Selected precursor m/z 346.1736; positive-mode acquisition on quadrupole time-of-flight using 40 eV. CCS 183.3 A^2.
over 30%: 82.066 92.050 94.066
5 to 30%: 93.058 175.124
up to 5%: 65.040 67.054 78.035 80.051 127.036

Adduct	[M+H]+
Formula	C19H21F2N3O
Smiles	c1cc(CC(=O)NC2CCN(Cc3cccnc3)CC2)cc(F)c1F
Name	2-(3,4-difluorophenyl)-N-{1-[(pyridin-3-yl)methyl]piperidin-4-yl}acetamide
